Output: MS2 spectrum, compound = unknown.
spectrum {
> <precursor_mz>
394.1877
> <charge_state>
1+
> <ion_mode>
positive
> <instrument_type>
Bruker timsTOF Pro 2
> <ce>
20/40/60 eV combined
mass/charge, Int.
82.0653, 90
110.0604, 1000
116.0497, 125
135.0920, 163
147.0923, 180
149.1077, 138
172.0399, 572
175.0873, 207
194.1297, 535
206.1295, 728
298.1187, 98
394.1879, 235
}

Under [M+H]+, neutral M equals 394.1877 - 1.0073 = 393.1804 Da.
Against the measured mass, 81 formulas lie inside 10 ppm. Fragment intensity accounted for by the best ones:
C21H23N5O3 +0.8 ppm, 100%
C16H24ClN9O +3.0 ppm, 100%
C15H24N9O2P +3.5 ppm, 100%
Fragment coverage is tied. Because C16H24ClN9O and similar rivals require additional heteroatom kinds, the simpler C21H23N5O3 is chosen (+0.8 ppm; RDBE 13).
My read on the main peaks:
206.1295 C11H16N3O+, loss of C10H8N2O2
194.1297 C10H16N3O+, loss of C11H8N2O2
175.0873 C10H11N2O+, loss of C11H13N3O2
172.0399 C10H6NO2+, loss of C11H18N4O
110.0604 C6H8NO+, loss of C15H16N4O2
Matched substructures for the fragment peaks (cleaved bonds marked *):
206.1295 *CC1CC(=O)N(C)C1c1cnn(C)c1C
194.1297 *C1CC(=O)N(C)C1c1cnn(C)c1C
172.0399 *C(=O)c1cccc2ccc(O)nc12
110.0604 *CC1CC(=O)N(C)C1*
Confirmed: Cc1c(C2C(CNC(=O)c3cccc4ccc(O)nc34)CC(=O)N2C)cnn1C (C21H23N5O3).
